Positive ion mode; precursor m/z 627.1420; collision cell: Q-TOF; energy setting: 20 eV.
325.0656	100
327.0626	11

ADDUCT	[2M+Na]+
FORMULA	C12H18N2O3S2
